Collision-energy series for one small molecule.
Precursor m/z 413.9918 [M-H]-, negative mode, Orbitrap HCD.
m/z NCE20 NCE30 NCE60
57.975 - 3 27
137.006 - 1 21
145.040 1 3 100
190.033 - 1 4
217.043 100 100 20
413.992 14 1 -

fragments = 217.043 C11H9N2OS-
formula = C18H14BrN3O2S
smiles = O=C(Cc1csc(NC(=O)c2ccccc2)n1)Nc1cccc(Br)c1
